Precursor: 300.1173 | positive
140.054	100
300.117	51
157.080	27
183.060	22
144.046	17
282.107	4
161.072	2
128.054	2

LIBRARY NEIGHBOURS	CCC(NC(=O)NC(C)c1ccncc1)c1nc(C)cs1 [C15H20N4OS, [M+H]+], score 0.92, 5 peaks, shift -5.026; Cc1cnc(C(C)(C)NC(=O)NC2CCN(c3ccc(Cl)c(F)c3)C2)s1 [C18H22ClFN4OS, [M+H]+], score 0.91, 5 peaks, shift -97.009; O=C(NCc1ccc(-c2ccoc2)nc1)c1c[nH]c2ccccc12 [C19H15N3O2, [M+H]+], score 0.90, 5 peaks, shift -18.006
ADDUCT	[M+H]+
NEUTRAL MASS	299.1092
FORMULA	C16H17N3OS
PRECURSOR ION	C16H18N3OS+
GROUPS	amide; benzene ring; indole; thiazole
SMILES	CCc1cnc(CCNC(=O)c2cc3ccccc3[nH]2)s1
INSTRUMENT	Bruker timsTOF Pro 2
COLLISION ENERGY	20 eV
CCS	174.5
